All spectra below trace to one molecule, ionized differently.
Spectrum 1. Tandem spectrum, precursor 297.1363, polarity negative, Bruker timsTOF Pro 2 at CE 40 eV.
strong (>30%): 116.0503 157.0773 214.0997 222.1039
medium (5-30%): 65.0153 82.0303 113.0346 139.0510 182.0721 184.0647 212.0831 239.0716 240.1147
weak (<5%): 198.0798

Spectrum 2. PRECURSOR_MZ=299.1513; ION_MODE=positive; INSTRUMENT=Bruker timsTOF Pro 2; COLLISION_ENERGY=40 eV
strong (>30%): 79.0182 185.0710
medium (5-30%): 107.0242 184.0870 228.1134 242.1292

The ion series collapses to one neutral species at 298.1436 from 297.1363 as [M-H]-, 298.1440 from 299.1513 as [M+H]+.
What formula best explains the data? C16H18N4O2
Major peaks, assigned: from the [M+H]+ precursor, 228.1134 C13H14N3O+; 185.0710 C11H9N2O+; 184.0870 C11H10N3+; 107.0242 C5H3N2O+; 79.0182 C5H3O+
2D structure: CN1CCN(C(=O)c2cc(Cc3ccccc3)n[nH]2)CC1=O
Q: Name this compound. 4-(3-benzyl-1H-pyrazole-5-carbonyl)-1-methylpiperazin-2-one
